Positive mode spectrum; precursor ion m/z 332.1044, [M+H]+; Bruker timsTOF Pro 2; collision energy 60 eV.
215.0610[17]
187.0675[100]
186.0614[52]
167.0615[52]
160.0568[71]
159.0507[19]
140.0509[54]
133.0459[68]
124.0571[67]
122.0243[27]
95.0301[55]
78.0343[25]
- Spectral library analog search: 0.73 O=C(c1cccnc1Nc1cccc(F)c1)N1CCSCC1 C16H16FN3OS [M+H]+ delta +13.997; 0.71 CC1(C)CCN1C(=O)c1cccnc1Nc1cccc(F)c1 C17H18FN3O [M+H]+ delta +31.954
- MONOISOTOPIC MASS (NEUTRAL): 331.0968
- What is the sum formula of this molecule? C16H14FN3O4
- Major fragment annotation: 167.0615 C8H8FN2O+, 140.0509 C7H7FNO+, 124.0571 C7H7FN+, 95.0301 C6H4F+, 78.0343 C5H4N+
- From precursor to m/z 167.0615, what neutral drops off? C8H7NO3
- Report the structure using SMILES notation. CN(CC(=O)Nc1cccc(F)c1)C(=O)c1ccc(C(=O)O)nc1
- Substance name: 5-({[(3-fluorophenyl)carbamoyl]methyl}(methyl)carbamoyl)pyridine-2-carboxylic acid
